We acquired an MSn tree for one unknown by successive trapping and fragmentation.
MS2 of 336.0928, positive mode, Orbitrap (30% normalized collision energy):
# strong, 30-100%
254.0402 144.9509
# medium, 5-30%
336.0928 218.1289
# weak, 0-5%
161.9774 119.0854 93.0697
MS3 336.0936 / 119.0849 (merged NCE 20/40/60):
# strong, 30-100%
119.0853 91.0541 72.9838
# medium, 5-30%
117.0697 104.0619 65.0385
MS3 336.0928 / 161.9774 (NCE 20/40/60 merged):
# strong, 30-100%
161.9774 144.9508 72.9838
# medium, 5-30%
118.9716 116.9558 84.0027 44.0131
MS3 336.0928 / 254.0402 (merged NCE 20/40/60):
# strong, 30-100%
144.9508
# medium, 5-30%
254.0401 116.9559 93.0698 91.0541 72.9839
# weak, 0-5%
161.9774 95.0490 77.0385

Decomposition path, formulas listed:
C16H19ClN3OS+, minus C11H14N2 gives C5H5ClNOS+
C16H19ClN3OS+, minus C4H6N2 gives C12H13ClNOS+
Adduct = [M+H]+
Formula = C16H18ClN3OS
Smiles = c1c(C)cnn1C1CC2CCC(C1)N2C(=O)c1ccc(Cl)s1
